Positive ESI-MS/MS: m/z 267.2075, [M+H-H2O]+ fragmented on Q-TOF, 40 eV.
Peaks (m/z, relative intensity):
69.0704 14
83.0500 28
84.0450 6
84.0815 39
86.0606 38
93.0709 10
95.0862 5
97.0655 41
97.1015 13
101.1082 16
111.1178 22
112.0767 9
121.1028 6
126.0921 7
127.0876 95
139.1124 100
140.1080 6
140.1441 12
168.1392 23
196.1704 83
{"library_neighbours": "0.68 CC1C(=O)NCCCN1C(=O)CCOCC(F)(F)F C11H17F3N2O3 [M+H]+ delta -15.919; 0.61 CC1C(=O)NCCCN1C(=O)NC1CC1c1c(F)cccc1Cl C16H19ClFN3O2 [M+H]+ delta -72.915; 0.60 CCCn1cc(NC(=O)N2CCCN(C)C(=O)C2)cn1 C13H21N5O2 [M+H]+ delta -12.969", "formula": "C15H28N2O3", "fragments": "196.1704 C12H22NO+, 139.1124 C9H15O+, 127.0876 C6H11N2O+", "groups": "amide; lactam; alcohol", "smiles": "CCCC(O)(CCC)CC(=O)N1CCCNC(=O)C1C"}
